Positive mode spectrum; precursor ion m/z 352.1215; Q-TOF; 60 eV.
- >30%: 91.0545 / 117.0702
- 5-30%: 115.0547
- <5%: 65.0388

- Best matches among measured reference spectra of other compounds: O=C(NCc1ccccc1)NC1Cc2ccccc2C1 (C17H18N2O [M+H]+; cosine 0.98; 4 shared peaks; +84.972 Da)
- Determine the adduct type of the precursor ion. [M+H]+
- Candidate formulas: C9H23ClFN5O4S (-0.3 ppm), C20H18ClN3O (+1.1 ppm), C19H23Cl2NO (-4.1 ppm); 78 CHNOPSFCl formulas within 10 ppm
- Anyone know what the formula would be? C20H18ClN3O
- Assigned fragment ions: 117.0702 C9H9+; 115.0547 C9H7+; 91.0545 C7H7+
- If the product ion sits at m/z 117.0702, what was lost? C11H10ClN3O
- Annotated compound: 2-benzyl-4-chloro-5-[(2,3-dihydro-1H-inden-1-yl)amino]-2,3-dihydropyridazin-3-one
- Proposed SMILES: O=c1c(Cl)c(NC2CCc3ccccc32)cnn1Cc1ccccc1
